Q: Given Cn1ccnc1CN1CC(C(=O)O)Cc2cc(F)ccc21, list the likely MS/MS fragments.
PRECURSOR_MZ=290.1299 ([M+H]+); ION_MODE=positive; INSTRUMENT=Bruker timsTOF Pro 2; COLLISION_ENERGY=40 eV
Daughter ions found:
masses = [208.078, 162.072, 150.072, 95.061]
heights = [23, 8, 5, 100]
